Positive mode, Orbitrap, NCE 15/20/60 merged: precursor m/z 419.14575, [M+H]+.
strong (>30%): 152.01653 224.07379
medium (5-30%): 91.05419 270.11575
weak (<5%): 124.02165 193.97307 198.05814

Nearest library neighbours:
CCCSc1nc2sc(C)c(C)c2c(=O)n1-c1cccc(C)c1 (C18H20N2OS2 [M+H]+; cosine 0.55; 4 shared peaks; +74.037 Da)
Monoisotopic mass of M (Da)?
418.1385
Formula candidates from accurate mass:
C21H26N2O3S2 (0.0 ppm), C23H25Cl2FN2 (+1.4 ppm), C21H21ClF2N4O (+3.1 ppm), C15H28FO10P (-4.6 ppm); 99 CHNOPSFCl formulas within 5 ppm
Q: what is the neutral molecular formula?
C21H26N2O3S2
Top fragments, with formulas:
224.07379 C11H14NO2S+, 152.01653 C7H6NOS+, 91.05419 C7H7+
Which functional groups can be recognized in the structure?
ester; benzene ring; thiophene
Structure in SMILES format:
CCOC(=O)c1c(NC(=S)NCc2ccccc2)sc2c1CC(C)(CC)OC2
